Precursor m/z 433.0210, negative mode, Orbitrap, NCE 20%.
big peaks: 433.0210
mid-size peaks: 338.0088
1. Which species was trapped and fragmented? [M-H]-
2. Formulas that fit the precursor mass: C25H13Cl2FO2 (+1.4 ppm), C16H14ClF6O3P (+2.2 ppm), C17H12Cl2N6O4 (-3.3 ppm), C13H15ClF4N4O2S2 (+5.0 ppm); 185 CHNOPSFCl formulas within 5 ppm
3. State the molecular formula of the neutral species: C17H12Cl2N6O4
4. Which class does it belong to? Organic oxygen compounds > Organooxygen compounds > Ethers
5. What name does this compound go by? Resmetirom
6. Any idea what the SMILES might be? CC(C)c1cc(Oc2c(Cl)cc(-n3nc(C#N)c(=O)[nH]c3=O)cc2Cl)n[nH]c1=O
